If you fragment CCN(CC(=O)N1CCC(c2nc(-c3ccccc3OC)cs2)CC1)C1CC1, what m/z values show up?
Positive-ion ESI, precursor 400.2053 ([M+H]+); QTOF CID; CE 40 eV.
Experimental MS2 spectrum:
98.0973 100
100.1131 4
126.0922 9
Collision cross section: 190.2
